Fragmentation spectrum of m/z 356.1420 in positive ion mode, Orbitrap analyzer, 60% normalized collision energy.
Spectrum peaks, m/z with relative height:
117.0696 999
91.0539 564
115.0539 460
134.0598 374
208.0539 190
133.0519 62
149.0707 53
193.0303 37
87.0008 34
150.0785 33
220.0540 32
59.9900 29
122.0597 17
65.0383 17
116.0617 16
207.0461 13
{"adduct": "[M+H]+", "neutral_mass": "355.1354", "precursor_ion": "C19H22N3O2S+", "diagnostic_ions": "91.0539 = benzyl/tropylium", "formula": "C19H21N3O2S", "groups": "methoxy, thioether, benzene ring", "smiles": "C(c1ccccc1)C(CSc1n[nH]c(-c2ccc(OC)cc2)n1)OC"}
